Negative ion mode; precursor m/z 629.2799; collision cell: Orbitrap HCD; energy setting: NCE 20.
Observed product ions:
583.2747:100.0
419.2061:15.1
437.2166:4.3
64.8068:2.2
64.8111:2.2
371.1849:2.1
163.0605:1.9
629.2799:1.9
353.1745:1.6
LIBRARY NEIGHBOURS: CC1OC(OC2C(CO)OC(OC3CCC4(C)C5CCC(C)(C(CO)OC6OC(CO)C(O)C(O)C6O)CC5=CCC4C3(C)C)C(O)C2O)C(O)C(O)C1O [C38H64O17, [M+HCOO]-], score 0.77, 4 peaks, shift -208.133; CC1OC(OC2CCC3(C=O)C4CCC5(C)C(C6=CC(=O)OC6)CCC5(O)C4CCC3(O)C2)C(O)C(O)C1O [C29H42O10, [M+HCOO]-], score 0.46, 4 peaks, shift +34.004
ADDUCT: [M+HCOO]-
NEUTRAL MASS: 584.2833
FORMULA: C29H44O12
FRAGMENTS: 583.2747 C29H43O12-; 437.2166 C23H33O8-; 419.2061 C23H31O7-
CLASS: Lipids and lipid-like molecules > Steroids and steroid derivatives > Steroid lactones
SMILES: CC1OC(OC2CC(O)C3(CO)C4C(O)CC5(C)C(C6=CC(=O)OC6)CCC5(O)C4CCC3(O)C2)C(O)C(O)C1O
NAME: ouabain
